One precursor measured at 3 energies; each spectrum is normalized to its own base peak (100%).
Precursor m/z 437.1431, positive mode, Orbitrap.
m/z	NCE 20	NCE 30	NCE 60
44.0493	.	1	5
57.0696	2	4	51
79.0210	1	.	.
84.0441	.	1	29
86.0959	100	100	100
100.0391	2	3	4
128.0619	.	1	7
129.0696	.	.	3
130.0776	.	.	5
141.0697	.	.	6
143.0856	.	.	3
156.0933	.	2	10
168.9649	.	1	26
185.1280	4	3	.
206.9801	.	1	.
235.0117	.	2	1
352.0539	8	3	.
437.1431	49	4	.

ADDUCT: [M+H]+
FORMULA: C21H29BrN2O3
SMILES: CC(C)CN1CC(C(=O)NCC2(c3ccc(Br)cc3)CCOCC2)CC1=O
